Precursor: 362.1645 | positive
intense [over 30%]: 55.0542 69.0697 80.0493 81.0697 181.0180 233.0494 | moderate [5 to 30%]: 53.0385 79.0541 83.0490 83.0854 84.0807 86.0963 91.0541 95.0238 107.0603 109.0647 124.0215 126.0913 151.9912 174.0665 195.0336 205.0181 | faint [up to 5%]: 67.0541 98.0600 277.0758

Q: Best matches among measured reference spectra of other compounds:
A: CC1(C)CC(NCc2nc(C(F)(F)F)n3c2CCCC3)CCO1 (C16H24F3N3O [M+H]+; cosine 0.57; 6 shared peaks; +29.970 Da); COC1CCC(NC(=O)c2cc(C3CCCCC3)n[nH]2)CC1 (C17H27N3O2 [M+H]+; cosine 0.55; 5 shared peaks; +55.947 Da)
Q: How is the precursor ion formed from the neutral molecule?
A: [M+H]+
Q: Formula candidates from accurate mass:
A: C17H23N5O2S (-0.1 ppm), C17H20F5N3 (-1.4 ppm), C12H23F4N5OS (+3.5 ppm), C19H24ClN3O2 (+4.2 ppm); 32 CHNOPSFCl formulas within 5 ppm
Q: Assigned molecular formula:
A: C17H23N5O2S
Q: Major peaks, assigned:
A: 233.0494 C10H9N4OS+, 205.0181 C8H5N4OS+, 181.0180 C6H5N4OS+, 83.0490 C5H7O+, 81.0697 C6H9+, 80.0493 C5H6N+, 69.0697 C5H9+, 55.0542 C4H7+
Q: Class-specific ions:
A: 84.0807 = tetrahydropyridinium (piperidine type)
Q: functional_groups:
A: amide; piperidine
Q: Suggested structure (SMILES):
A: O=C(CC1CCN(c2nnc(-c3ccon3)s2)CC1)NC1CCCC1
Q: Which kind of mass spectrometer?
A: Orbitrap ID-X
Q: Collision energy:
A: 60% (normalized)
